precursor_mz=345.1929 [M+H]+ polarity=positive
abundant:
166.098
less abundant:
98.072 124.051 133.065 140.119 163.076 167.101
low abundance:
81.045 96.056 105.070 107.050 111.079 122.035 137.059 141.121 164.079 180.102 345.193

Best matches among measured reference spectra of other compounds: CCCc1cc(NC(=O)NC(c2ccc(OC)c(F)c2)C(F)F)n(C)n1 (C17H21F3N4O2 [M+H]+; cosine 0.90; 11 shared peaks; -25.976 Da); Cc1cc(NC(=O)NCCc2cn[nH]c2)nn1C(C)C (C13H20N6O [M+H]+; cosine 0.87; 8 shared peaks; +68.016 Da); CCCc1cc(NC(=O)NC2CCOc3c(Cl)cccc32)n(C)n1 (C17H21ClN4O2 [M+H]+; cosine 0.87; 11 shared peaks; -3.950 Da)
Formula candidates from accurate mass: C18H24N4O3 (+2.3 ppm), C10H29ClN8OS (-5.0 ppm), C23H24N2O (-9.4 ppm); 41 CHNOPSFCl formulas within 10 ppm
Chemical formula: C18H24N4O3
Annotate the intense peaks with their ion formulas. 166.098 C8H12N3O+; 163.076 C10H11O2+; 140.119 C7H14N3+; 133.065 C9H9O+; 124.051 C5H6N3O+
What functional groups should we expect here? alcohol; urea; benzene ring; pyrazole
Please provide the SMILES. CCCc1cc(NC(=O)NC2c3ccccc3OCC2CO)n(C)n1
Title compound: rac-1-[(3R,4R)-3-(hydroxymethyl)-3,4-dihydro-2H-1-benzopyran-4-yl]-3-(1-methyl-3-propyl-1H-pyrazol-5-yl)urea
Instrument: Bruker timsTOF Pro 2
Energy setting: stepped 20/40/60 eV
Collision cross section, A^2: 186.1
